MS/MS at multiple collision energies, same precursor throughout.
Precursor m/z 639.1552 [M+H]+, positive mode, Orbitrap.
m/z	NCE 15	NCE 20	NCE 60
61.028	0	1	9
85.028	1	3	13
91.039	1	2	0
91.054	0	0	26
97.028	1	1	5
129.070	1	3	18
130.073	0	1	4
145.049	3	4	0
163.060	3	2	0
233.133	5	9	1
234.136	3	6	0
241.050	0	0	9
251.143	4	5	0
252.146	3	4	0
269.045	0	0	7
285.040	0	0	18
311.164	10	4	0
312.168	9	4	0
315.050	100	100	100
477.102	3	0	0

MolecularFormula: C28H30O17
Which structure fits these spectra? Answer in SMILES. C1(O)C(O)C(CO)OC(OC2C(Oc3c(-c4ccc(O)cc4)oc4cc5c(c(O)c4c3=O)OCO5)OC(CO)C(O)C2O)C1O
